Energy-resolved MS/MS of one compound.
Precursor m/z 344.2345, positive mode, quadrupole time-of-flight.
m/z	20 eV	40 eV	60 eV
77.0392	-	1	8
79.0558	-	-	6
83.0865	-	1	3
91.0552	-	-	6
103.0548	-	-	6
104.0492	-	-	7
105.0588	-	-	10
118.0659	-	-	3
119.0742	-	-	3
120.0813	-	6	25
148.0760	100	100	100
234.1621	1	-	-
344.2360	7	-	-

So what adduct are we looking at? [M+H]+
Which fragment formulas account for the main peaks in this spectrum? 148.0760 C9H10NO+, 120.0813 C8H10N+
Which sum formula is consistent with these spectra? C20H29N3O2
Structure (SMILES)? CN(C)c1ccc(C(=O)NC2CCN(C(=O)C3CCCCC3)C2)cc1
